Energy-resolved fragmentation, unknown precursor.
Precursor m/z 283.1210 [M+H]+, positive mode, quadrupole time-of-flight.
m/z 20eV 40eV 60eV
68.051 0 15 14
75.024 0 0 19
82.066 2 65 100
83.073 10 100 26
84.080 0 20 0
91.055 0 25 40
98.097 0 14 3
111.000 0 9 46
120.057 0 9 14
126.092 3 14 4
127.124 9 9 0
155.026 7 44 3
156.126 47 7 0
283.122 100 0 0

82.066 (C5H8N+) becomes the base peak at high energy, while 283.122 (C14H20ClN2O2+) holds that role at low energy.
FORMULA	C14H19ClN2O2
SMILES	CC(Oc1ccccc1Cl)C(=O)N1CCC(CN)C1
NAME	1-[3-(aminomethyl)pyrrolidin-1-yl]-2-(2-chlorophenoxy)propan-1-one
